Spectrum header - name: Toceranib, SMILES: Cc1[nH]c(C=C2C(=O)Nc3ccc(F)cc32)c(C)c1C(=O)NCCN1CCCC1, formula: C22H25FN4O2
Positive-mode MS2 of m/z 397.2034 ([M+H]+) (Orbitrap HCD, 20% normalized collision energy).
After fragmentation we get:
98.0962 4 C6H12N+
115.1228 8 C6H15N2+
141.1021 3 C7H13N2O+
283.0878 100 C16H12FN2O2+
326.1300 60 C18H17FN3O2+
397.2038 59 C22H26FN4O2+
